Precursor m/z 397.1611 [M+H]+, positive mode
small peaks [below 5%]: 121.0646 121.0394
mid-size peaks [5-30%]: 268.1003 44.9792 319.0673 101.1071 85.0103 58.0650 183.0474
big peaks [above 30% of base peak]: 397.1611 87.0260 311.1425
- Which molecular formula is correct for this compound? C19H28N2O3S2
- Interpreted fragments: 311.1425 C15H23N2O3S+; 268.1003 C13H18NO3S+; 87.0260 C4H7S+
- Canonical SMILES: C(CC(=O)N1CCCN(C2CCSC2)CC1)c1ccc(S(C)(=O)=O)cc1
- Identity: 3-(4-methanesulfonylphenyl)-1-[4-(thiolan-3-yl)-1,4-diazepan-1-yl]propan-1-one
- Which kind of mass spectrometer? Orbitrap ID-X, MSn scans merged into one pseudo-MS2
- Energy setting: merged NCE 20/30/40/60
